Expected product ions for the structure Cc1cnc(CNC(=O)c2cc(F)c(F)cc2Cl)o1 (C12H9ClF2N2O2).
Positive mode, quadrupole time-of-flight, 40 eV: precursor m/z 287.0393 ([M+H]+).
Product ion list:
96.0450 27
96.9841 3
146.9814 31
174.9764 100
